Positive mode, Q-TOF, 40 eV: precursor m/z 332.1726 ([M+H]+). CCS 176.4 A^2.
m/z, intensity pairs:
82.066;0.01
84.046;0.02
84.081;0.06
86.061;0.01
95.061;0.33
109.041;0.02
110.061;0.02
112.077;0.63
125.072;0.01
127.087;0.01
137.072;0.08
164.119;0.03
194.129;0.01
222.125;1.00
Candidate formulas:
C13H28ClF2N3S (-2.2 ppm), C16H21N5O3 (+2.7 ppm), C16H21F4N3 (-5.5 ppm), C11H27FN3O5P (-5.8 ppm), C13H25N5O3S (-7.5 ppm); 35 CHNOPSFCl formulas within 10 ppm
Predicted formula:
C16H21N5O3
Give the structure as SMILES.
CC1CN(Cc2nc(C3CC3)no2)CC(c2nc(C3CC3)no2)O1
